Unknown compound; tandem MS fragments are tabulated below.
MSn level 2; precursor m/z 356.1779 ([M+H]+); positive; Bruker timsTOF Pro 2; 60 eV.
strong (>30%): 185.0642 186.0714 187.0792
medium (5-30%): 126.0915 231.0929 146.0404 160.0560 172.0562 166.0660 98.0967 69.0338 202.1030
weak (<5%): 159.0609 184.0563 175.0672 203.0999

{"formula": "C20H22FN3O2", "smiles": "CC(CN1CCCC1=O)NC(=O)c1cc(C2CC2)nc2ccc(F)cc12", "name": "2-cyclopropyl-6-fluoro-N-[1-(2-oxopyrrolidin-1-yl)propan-2-yl]quinoline-4-carboxamide"}
